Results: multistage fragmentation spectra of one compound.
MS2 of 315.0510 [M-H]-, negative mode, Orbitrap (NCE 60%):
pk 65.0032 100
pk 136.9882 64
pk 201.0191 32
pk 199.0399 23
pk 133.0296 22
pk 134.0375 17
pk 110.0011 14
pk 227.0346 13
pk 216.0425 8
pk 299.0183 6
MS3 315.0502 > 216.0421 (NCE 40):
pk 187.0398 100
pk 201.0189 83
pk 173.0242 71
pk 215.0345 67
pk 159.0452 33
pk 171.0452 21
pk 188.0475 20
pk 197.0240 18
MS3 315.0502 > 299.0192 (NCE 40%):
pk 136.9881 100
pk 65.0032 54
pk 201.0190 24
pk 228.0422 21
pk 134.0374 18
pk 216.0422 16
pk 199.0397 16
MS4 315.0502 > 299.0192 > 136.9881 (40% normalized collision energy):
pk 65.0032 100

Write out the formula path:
C16H11O7- -(CH4)-> C15H7O7-
1. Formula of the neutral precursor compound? C16H12O7
2. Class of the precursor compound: Flavonoids / O-methylated flavonoids
3. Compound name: 6-Methoxyluteolin
4. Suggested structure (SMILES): COc1c(O)cc2oc(-c3ccc(O)c(O)c3)cc(=O)c2c1O
